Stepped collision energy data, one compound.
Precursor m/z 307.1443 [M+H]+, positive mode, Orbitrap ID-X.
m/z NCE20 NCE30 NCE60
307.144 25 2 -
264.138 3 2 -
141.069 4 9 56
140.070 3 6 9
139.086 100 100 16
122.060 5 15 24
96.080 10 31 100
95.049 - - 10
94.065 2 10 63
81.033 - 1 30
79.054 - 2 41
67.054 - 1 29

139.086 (C7H11N2O+) dominates at low energy and 96.080 (C6H10N+) at high energy.
Note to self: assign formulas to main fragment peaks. 141.069 C11H9+, 139.086 C7H11N2O+, 122.060 C7H8NO+, 96.080 C6H10N+, 94.065 C6H8N+. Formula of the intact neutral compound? C19H18N2O2. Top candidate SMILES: O=C(Cc1cccc2ccccc12)Nc1onc2c1CCCC2.
